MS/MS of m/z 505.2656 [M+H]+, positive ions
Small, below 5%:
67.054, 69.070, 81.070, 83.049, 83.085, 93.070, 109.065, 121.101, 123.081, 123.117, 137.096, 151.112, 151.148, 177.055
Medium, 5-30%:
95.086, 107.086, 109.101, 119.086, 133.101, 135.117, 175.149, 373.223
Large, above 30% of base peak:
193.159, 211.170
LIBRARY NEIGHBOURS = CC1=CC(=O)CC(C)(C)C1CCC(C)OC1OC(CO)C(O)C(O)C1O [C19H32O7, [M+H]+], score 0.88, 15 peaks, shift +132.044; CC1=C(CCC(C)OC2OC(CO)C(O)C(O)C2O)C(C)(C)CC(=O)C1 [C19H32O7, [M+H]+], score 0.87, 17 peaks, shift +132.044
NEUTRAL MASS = 504.2571
CANDIDATE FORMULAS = C20H43Cl2FN6OS (+0.6 ppm), C24H40O11 (+2.5 ppm), C22H43ClF2N2O4S (-3.4 ppm), C24H47Cl2FO3S (-4.7 ppm), C15H34F6N8O4 (-4.8 ppm); 111 CHNOPSFCl formulas within 5 ppm
FORMULA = C24H40O11
INSTRUMENT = Orbitrap ID-X
COLLISION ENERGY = stepped or merged NCE 15/20/60
